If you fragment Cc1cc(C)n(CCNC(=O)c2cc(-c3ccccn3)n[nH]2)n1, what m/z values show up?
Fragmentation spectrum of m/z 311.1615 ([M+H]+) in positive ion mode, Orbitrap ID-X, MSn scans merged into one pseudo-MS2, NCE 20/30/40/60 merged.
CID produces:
- 311.161 | 161
- 215.093 | 999
- 190.061 | 141
- 172.050 | 52
- 171.066 | 447
- 143.060 | 29
- 142.052 | 87
- 134.060 | 112
- 116.049 | 521
- 96.044 | 26
- 89.038 | 337
- 78.034 | 33
- 63.023 | 123
- 51.023 | 25
- 45.033 | 75
